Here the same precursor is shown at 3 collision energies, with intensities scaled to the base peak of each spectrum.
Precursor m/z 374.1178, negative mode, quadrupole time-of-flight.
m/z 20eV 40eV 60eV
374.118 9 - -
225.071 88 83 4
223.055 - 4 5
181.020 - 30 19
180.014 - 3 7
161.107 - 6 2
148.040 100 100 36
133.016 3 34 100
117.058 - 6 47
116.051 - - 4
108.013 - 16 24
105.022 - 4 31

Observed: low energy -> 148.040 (C8H6NO2-) base peak; high energy -> 133.016 (C7H3NO2-) base peak.
{"adduct": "[M-H]-", "fragments": "181.020 C8H7NO2S-, 148.040 C8H6NO2-, 133.016 C7H3NO2-, 108.013 C2H6NO2S-, 105.022 C6H3NO-", "formula": "C18H21N3O4S", "smiles": "CCNS(=O)(=O)c1ccc2c(c1)N(C(=O)Cc1ccc(OC)cn1)CC2"}
